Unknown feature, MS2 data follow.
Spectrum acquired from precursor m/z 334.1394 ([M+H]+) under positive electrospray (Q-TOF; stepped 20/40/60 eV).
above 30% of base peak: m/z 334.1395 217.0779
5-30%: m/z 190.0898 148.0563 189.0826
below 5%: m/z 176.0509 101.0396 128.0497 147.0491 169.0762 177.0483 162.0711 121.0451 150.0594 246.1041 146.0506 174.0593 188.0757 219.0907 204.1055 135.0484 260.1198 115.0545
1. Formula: C17H20FN3OS
2. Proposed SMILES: Cc1cc(C)n(-c2ccc(C(=O)N3CCCSCC3)cc2F)n1
